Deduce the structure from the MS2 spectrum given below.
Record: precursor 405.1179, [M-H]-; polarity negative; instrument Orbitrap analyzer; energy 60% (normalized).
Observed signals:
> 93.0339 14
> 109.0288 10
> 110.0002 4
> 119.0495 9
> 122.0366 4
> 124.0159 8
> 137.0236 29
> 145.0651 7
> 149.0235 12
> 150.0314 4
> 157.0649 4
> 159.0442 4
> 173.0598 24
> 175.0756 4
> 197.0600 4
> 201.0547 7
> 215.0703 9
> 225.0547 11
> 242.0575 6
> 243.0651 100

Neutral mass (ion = [M-H]-): 405.1179 + 1.0073 = 406.1252 Da.
With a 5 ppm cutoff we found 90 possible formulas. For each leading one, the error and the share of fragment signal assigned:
C21H23FO5S +0.4 ppm, 100%
C13H19FN6O8 +0.8 ppm, 99%
C20H22O9 -3.0 ppm, 100%
Result: C20H22O9 (-3.0 ppm, RDBE 10). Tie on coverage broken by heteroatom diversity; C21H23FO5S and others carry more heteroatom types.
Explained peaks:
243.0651 C14H11O4-, loss of an anhydrohexose (C6H10O5)
225.0547 C14H9O3-, loss of a hexose (C6H12O6)
215.0703 C13H11O3-, loss of C7H10O6
149.0235 C8H5O3-, loss of C12H16O6
137.0236 C7H5O3-, loss of C13H16O6
109.0288 C6H5O2-, loss of C14H16O7
93.0339 C6H5O-, loss of C14H16O8
Cleavage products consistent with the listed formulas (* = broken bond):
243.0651 *Oc1c(O)cc(O)cc1C=Cc1ccc(O)cc1
225.0547 *c1c(O)cc(O)cc1C=Cc1ccc(O)cc1
149.0235 *C=Cc1cc(O)cc(O)c1O*
109.0288 *c1cc(O)cc(O)c1*
The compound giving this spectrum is tetrahydroxyl diphenylethylene-2-o-glucoside, C20H22O9, SMILES OCC1OC(Oc2c(O)cc(O)cc2C=Cc2ccc(O)cc2)C(O)C(O)C1O.
Chemical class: Phenylpropanoids and polyketides > Stilbenes > Stilbene glycosides
